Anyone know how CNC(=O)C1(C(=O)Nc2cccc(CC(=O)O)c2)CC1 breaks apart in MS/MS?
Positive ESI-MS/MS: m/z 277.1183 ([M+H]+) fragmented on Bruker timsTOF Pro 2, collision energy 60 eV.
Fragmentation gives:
69.0354	44	C4H5O+
77.0396	96	C6H5+
79.0552	39	C6H7+
127.0545	93
132.0457	49	C8H6NO+
143.0732	73	C10H9N+
144.0808	46	C10H10N+
145.0769	35	C9H9N2+
153.0582	58	C11H7N+
154.0654	100	C11H8N+
182.0602	58	C12H8NO+
197.0718	34	C12H9N2O+
CCS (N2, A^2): 162.2
